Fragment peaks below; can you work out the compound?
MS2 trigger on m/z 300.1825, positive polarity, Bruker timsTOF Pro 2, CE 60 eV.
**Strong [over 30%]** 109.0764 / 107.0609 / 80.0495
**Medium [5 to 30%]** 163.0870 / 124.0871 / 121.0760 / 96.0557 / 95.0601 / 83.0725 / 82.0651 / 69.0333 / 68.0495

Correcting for [M+H]+, the parent compound comes out at 300.1825 - 1.0073 = 299.1752 Da.
My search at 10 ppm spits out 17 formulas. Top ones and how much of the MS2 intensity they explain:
C13H22FN5O2 -1.8 ppm, 100%
C16H21N5O +2.0 ppm, 100%
C14H26N3O2P -3.5 ppm, 100%
Fragment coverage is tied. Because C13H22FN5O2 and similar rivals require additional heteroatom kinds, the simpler C16H21N5O is chosen (+2.0 ppm; RDBE 9).
Here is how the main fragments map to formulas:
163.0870 C9H11N2O+, loss of C7H11N3
124.0871 C6H10N3+, loss of C10H12N2O
121.0760 C7H9N2+, loss of C9H13N3O
109.0764 C6H9N2+, loss of C10H13N3O
107.0609 C6H7N2+, loss of C10H15N3O
95.0601 C5H7N2+, loss of C11H15N3O
82.0651 C5H8N+, loss of C11H14N4O
80.0495 C5H6N+, loss of C11H16N4O
68.0495 C4H6N+, loss of C12H16N4O
Fragment-to-structure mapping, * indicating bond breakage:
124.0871 *N(*)Cc1cnc(C)cn1
109.0764 *Cc1cnc(C)cn1
107.0609 *Cc1cnc(C)cn1
95.0601 *c1cnc(C)cn1
The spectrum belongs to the C16H21N5O compound Cc1cnc(CN2CCCC(c3noc(C4CC4)n3)C2)cn1.
